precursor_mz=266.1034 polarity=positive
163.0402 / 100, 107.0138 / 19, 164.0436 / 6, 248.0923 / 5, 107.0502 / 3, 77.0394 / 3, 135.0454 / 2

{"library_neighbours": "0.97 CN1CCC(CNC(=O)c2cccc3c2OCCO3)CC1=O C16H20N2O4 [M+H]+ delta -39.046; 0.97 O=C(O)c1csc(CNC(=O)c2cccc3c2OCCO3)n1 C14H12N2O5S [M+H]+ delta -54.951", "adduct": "[M+H]+", "neutral_mass": "265.0950", "formula": "C13H15NO5", "smiles": "CC(CNC(=O)c1cccc2c1OCCO2)C(=O)O", "instrument": "Bruker timsTOF Pro 2", "collision_energy": "20/40/60 eV combined"}
